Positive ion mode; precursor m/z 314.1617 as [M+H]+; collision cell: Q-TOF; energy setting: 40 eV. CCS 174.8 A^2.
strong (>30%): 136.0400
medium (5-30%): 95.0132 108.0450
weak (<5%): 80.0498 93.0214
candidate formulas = C13H28FNO2S2 (-0.4 ppm), C8H21ClFN9O (+0.8 ppm), C10H25Cl2N7 (-1.4 ppm), C16H19N5O2 (+1.8 ppm); 28 CHNOPSFCl formulas within 10 ppm
formula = C16H19N5O2
smiles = COc1ccc(C(=O)N2CCC(Nc3cccnn3)CC2)cn1
